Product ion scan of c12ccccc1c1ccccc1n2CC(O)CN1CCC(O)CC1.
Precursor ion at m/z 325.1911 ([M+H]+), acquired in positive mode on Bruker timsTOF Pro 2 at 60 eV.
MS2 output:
114.0920 66 C6H12NO+
151.0551 51 C12H7+
152.0627 257
153.0699 145
167.0736 50 C12H9N+
178.0654 29 C13H8N+
179.0750 25 C13H9N+
180.0815 999 C13H10N+
191.0733 38 C14H9N+
204.0813 71 C15H10N+
205.0881 46 C15H11N+
206.0961 46 C15H12N+
Collision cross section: 169.8
